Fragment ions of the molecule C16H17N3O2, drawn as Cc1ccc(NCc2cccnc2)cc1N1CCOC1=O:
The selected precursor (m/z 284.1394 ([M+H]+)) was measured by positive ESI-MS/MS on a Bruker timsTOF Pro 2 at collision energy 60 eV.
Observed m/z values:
peak_mz, rel. int., ion
147.0929, 19, C9H11N2+
133.0767, 22, C8H9N2+
132.0694, 17, C8H8N2+
130.0661, 7, C9H8N+
119.0615, 8, C7H7N2+
118.0664, 8, C8H8N+
117.0582, 8, C8H7N+
116.0504, 9, C8H6N+
106.0661, 18, C7H8N+
93.0583, 100, C6H7N+
92.0504, 43, C6H6N+
80.0509, 12, C5H6N+
CCS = 160.8
